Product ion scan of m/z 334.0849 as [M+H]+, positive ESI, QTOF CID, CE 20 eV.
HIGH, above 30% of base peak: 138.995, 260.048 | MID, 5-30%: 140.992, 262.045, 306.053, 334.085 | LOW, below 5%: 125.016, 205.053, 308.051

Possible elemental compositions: C14H17ClFNO5 (-0.9 ppm), C9H18Cl2FN5O3 (+1.7 ppm), C17H16ClNO4 (+2.5 ppm), C12H13F6NO3 (-7.0 ppm); 79 CHNOPSFCl formulas within 10 ppm
Give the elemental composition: C17H16ClNO4
Top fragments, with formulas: 306.053 C15H13ClNO4+; 260.048 C14H11ClNO2+; 138.995 C7H4ClO+
Key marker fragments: 125.016 = chlorobenzyl
Top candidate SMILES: CCOC(=O)COc1cccc(NC(=O)c2cccc(Cl)c2)c1
Assigned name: ethyl 2-[3-(3-chlorobenzamido)phenoxy]acetate
